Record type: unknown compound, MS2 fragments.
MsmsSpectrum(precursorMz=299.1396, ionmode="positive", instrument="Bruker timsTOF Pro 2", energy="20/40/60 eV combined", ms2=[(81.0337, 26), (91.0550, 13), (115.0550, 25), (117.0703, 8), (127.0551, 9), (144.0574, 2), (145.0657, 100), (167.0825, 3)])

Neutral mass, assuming [M+H]+: 299.1396 - 1.0073 = 298.1323 Da.
Searched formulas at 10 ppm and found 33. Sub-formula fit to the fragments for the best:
C10H18N8OS -0.4 ppm, 98%
C14H19FN2O4 -1.9 ppm, 95%
C17H18N2O3 +1.9 ppm, 100%
C11H19N6O2P +5.4 ppm, 100%
C10H15FN8O2 +7.1 ppm, 100%
Fragment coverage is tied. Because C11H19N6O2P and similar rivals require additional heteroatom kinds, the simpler C17H18N2O3 is chosen (+1.9 ppm; RDBE 10).
What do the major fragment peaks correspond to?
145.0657 C10H9O+, loss of C7H10N2O2
127.0551 C10H7+, loss of C7H12N2O3
115.0550 C9H7+, loss of C8H12N2O3
91.0550 C7H7+, loss of C10H12N2O3
81.0337 C5H5O+, loss of C12H14N2O2
Structural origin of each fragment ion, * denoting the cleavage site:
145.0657 *Cc1oc2ccccc2c1C
81.0337 *Cc1ccco1
What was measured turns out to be c12ccccc1oc(CNC(=O)N(C)Cc1ccco1)c2C, i.e. C17H18N2O3.
